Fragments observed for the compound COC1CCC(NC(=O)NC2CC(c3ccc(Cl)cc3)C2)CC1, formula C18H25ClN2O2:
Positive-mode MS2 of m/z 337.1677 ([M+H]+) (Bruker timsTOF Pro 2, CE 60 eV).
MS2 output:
mass/charge  Intensity %  Annotation
77.040       9            C6H5+
79.055       42           C6H7+
81.071       84           C6H9+
89.040       5            C7H5+
98.097       7            C6H12N+
103.055      8            C8H7+
115.055      45           C9H7+
125.016      88           C7H6Cl+
127.055      15           C10H7+
128.063      47           C10H8+
129.071      96           C10H9+
130.078      100          C10H10+
137.016      5            C8H6Cl+
139.031      5            C8H8Cl+
150.024      4            C9H7Cl+
165.047      7            C10H10Cl+
CCS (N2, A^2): 191.2
